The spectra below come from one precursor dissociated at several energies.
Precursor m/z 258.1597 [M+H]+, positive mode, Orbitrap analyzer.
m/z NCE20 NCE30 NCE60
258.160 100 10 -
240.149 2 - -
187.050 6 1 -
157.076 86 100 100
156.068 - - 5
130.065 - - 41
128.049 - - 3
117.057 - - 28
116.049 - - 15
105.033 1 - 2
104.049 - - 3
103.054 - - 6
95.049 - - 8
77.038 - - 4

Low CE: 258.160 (C15H20N3O+) most intense. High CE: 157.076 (C10H9N2+) most intense.
{"fragments": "157.076 C10H9N2+", "formula": "C15H19N3O", "smiles": "OC1CCN(Cc2ccn(-c3ccccc3)n2)CC1"}
